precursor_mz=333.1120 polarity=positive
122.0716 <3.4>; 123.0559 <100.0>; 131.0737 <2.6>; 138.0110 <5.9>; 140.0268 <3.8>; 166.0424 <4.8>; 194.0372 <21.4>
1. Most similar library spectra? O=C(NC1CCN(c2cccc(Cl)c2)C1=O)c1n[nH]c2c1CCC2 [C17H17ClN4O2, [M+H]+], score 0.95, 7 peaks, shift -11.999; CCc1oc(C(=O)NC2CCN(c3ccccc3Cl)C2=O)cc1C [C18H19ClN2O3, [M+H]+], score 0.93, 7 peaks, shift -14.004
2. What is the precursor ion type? [M+H]+
3. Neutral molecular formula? C16H17ClN4O2
4. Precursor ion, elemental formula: C16H18ClN4O2+
5. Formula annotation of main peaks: 194.0372 C10H9ClNO+; 138.0110 C7H5ClN+; 123.0559 C6H7N2O+
6. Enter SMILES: Cc1cc(C(=O)NC2CCN(c3ccc(Cl)cc3)C2=O)nn1C
7. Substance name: N-[1-(4-chlorophenyl)-2-oxopyrrolidin-3-yl]-1,5-dimethyl-1H-pyrazole-3-carboxamide
8. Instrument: Bruker timsTOF Pro 2
9. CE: 40 eV
10. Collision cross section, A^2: 182.2
